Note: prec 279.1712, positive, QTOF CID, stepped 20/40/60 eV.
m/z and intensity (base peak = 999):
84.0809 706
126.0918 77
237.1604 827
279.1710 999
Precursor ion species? [M+H]+. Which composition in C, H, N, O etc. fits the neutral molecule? C15H22N2O3. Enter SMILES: CC(=O)N1CCCC(N2C(=O)CC3(CCCC3)C2=O)C1.
